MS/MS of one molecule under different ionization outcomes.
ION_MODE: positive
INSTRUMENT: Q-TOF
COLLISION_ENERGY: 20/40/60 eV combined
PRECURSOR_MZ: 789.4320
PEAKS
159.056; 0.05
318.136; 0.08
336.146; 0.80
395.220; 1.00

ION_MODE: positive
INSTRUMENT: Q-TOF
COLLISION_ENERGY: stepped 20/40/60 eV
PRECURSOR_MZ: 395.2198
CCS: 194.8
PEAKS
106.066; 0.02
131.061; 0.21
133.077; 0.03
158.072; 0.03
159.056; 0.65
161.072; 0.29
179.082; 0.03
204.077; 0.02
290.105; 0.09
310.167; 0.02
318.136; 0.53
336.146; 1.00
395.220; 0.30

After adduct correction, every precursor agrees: 394.2124 from 789.4320 as [2M+H]+, 394.2125 from 395.2198 as [M+H]+.
- What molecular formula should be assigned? C21H26N6O2
- Which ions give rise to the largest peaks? from the [M+H]+ precursor, 336.146 C18H18N5O2+, 318.136 C18H16N5O+, 161.072 C9H9N2O+, 159.056 C9H7N2O+, 131.061 C8H7N2+
- Structure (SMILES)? CC(C)NC(=O)c1cnn2c1CC(CNC(=O)c1ccc3c(c1)ncn3C)CC2
